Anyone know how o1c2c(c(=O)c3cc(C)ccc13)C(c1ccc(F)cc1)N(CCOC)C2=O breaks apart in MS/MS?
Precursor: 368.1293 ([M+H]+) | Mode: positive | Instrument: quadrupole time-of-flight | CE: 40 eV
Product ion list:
336.104:100% <C20H15FNO3+>, 240.067:95%,
123.061:79%, 308.109:75% <C19H15FNO2+>,
242.082:70%, 174.072:65% <C11H9FN+>,
214.051:55%, 267.083:54% <C17H12FO2+>,
202.067:51%, 265.069:50% <C17H10FO2+>,
135.045:47%, 103.056:36%,
280.114:33% <C18H15FNO+>, 308.073:29% <C18H11FNO3+>,
161.062:28%, 252.059:26% <C16H9FO2+>
CCS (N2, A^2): 185.7
